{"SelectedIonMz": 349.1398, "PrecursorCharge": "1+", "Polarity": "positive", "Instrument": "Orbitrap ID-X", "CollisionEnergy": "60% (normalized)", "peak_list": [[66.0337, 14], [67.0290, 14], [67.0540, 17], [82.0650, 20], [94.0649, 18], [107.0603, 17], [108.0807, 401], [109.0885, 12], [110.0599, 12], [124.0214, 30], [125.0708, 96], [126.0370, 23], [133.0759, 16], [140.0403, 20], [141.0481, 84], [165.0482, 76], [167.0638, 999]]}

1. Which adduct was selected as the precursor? [M+H]+
2. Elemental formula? C18H24N2OS2
3. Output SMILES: Cc1cc(C)nc(SCC[S+]([O-])c2ccc(C(C)(C)C)cc2)n1
